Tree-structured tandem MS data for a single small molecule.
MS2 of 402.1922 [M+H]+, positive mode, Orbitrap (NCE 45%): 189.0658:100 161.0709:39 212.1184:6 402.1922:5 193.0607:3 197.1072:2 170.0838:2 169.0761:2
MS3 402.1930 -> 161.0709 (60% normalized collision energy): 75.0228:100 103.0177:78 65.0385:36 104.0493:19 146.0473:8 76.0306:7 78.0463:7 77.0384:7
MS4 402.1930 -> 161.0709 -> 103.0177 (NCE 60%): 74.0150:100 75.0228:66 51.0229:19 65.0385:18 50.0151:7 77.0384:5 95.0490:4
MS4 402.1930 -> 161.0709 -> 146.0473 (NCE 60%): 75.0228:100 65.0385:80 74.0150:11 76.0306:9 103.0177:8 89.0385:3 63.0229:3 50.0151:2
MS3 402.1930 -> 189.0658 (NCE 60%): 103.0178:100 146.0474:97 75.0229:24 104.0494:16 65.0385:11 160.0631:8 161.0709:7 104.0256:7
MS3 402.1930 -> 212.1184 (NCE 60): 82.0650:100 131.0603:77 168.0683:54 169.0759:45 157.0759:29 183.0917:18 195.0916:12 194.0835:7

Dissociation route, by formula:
C23H24N5O2+ -(C14H15N3O)-> C9H9N2O+ -(C2H6N2)-> C7H3O+
C23H24N5O2+ -(C14H15N3O)-> C9H9N2O+ -(CH3)-> C8H6N2O+
C23H24N5O2+ -(C13H15N3)-> C10H9N2O2+
C23H24N5O2+ -(C10H10N2O2)-> C13H14N3+
{"formula": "C23H23N5O2", "smiles": "Cn1c(=O)c2ccc(C(=O)N3CCC(c4ccc5cccnc5n4)CC3)cc2n1C"}
